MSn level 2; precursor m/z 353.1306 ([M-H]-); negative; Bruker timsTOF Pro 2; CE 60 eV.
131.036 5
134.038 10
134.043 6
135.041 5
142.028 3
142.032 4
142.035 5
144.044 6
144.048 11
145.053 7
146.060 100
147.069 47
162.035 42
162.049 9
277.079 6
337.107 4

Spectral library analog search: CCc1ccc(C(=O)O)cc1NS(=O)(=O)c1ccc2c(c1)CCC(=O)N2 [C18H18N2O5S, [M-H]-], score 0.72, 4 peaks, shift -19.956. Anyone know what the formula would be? C20H19FN2O3. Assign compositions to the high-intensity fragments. 147.069 C9H9NO-; 146.060 C9H8NO-; 145.053 C9H7NO-. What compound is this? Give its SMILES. COc1ccc2c(c1)CCCN2C(=O)C1CC(=O)Nc2cc(F)ccc21.
